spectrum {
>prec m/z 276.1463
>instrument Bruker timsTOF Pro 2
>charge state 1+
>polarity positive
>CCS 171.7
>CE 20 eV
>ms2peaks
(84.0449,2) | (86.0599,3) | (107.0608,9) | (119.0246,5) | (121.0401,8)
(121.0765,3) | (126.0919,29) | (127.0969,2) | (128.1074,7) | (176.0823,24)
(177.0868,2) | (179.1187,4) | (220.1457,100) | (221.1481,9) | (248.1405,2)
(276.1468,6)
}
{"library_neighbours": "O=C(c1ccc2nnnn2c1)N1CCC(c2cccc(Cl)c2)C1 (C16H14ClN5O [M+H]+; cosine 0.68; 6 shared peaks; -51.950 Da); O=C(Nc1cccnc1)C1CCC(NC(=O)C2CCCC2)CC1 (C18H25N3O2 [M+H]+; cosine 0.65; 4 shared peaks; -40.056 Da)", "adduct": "[M+H]+", "formula": "C13H17N5O2", "fragments": "128.1074 C7H14NO+, 126.0919 C7H12NO+", "smiles": "CCCC1CN(C(=O)c2ccc3nnnn3c2)CCO1"}
